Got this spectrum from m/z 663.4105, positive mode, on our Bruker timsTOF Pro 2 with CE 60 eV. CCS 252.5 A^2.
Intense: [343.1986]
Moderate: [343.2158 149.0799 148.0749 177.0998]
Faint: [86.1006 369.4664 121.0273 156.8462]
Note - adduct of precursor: [2M+Na]+. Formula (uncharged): C18H28N2O3. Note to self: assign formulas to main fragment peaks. 343.1986 C18H28N2NaO3+; 148.0749 C9H10NO+. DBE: 6. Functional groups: amide, alcohol. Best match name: N-[2-(4-hydroxyoxan-4-yl)-2-methylpropyl]-4,5,6,7-tetrahydro-1H-indole-2-carboxamide. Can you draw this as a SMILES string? CC(C)(CNC(=O)c1cc2c([nH]1)CCCC2)C1(O)CCOCC1.
